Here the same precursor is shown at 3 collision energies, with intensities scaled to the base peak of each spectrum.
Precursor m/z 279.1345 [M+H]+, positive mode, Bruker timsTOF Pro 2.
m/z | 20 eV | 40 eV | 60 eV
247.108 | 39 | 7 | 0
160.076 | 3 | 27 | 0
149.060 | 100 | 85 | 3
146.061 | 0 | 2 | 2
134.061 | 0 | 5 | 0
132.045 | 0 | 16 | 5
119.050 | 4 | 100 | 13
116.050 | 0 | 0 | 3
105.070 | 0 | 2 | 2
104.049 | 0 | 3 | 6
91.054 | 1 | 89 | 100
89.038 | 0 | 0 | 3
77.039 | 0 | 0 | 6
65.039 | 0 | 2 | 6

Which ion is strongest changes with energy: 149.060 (C9H9O2+) at the low end, 91.054 (C7H7+) at the high end.
Question: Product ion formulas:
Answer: 247.108 C13H15N2O3+; 160.076 C10H10NO+; 149.060 C9H9O2+; 132.045 C8H6NO+; 119.050 C8H7O+; 91.054 C7H7+
Question: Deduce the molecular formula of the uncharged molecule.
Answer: C14H18N2O4
Question: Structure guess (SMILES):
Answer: COCc1ccccc1C(=O)N1CCOC(C(N)=O)C1
